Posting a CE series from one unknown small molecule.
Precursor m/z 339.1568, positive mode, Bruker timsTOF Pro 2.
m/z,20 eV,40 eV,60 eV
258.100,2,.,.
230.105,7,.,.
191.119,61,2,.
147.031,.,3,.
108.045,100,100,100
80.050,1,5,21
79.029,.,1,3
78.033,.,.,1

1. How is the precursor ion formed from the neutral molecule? [M+H]+
2. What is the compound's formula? C17H18N6O2
3. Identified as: 2-{5-[1-(1-methyl-1H-pyrrole-2-carbonyl)piperidin-2-yl]-1,2,4-oxadiazol-3-yl}pyrimidine
4. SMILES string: Cn1cccc1C(=O)N1CCCCC1c1nc(-c2ncccn2)no1
